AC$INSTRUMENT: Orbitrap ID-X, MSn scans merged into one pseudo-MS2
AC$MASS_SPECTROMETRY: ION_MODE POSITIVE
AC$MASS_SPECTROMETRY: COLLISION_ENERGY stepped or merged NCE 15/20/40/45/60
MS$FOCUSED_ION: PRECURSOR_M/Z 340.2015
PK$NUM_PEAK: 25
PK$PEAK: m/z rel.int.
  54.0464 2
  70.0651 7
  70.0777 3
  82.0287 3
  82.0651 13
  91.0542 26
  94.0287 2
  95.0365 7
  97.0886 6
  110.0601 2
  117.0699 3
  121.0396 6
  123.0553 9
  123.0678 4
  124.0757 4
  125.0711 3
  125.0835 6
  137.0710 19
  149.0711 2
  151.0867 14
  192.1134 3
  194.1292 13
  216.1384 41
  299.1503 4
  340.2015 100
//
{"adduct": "[M+H]+", "candidate_formulas": "C15H26ClN7 (+1.2 ppm), C20H25N3O2 (-1.3 ppm), C15H28F3N3S (-4.1 ppm); 14 CHNOPSFCl formulas within 5 ppm", "formula": "C20H25N3O2", "diagnostic_ions": "91.0542 = benzyl/tropylium", "smiles": "COc1cnccc1N1CCN(C(=O)C(C)Cc2ccccc2)CC1"}
